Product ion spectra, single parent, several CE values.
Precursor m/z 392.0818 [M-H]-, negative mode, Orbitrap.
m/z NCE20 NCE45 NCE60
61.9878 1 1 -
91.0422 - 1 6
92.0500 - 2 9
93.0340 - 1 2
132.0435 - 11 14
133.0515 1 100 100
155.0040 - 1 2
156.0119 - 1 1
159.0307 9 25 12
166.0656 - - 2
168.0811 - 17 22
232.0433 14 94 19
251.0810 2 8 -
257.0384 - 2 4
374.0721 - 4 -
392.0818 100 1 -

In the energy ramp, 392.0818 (C19H14N5O3S-) starts as the base peak and 133.0515 (C6H5N4-) ends as it.
Q: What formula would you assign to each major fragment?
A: 232.0433 C12H10NO2S-; 159.0307 C7H3N4O-; 133.0515 C6H5N4-; 132.0435 C6H4N4-
Q: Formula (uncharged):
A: C19H15N5O3S
Q: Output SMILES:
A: O=C(Nc1nc2ccncc2[nH]1)c1ccc(NS(=O)(=O)c2ccccc2)cc1
